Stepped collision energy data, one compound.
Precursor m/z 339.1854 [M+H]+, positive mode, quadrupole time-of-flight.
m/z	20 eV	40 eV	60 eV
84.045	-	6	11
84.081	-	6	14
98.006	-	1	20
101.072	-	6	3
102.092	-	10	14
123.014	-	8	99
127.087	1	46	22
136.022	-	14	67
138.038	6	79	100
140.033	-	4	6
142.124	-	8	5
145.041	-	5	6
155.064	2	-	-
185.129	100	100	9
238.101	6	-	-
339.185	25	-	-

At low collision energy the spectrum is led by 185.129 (C9H17N2O2+); at high energy, 138.038 (C7H8NS+) takes over.
Fragments	185.129 C9H17N2O2+, 138.038 C7H8NS+, 136.022 C7H6NS+, 127.087 C6H11N2O+, 123.014 C6H5NS+, 102.092 C5H12NO+, 98.006 C4H4NS+, 84.081 C5H10N+
Formula	C16H26N4O2S
Smiles	CC(CNC(=O)NC(c1nccs1)C1CC1)N1CCOCC1C
